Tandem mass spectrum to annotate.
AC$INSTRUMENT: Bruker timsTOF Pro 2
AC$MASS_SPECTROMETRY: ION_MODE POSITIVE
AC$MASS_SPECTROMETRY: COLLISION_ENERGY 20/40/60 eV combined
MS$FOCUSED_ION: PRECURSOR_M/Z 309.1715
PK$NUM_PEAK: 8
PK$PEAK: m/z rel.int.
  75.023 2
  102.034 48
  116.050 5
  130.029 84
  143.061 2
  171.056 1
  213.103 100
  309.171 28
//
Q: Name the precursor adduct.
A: [M+H]+
Q: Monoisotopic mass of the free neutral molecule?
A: 308.1637
Q: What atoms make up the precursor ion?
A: C18H21N4O+
Q: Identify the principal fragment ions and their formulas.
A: 213.103 C13H13N2O+; 130.029 C8H4NO+; 102.034 C7H4N+
Q: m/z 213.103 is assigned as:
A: C13H13N2O+
Q: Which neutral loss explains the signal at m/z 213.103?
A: C5H8N2
Q: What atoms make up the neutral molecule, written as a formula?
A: C18H20N4O
Q: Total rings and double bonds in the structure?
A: 11
Q: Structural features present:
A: amide, nitrile, benzene ring, pyrrolidine, pyrazole
Q: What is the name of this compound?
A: 3-{2-[(3,5-dimethyl-1H-pyrazol-1-yl)methyl]pyrrolidine-1-carbonyl}benzonitrile
Q: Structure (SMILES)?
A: Cc1cc(C)n(CC2CCCN2C(=O)c2cccc(C#N)c2)n1
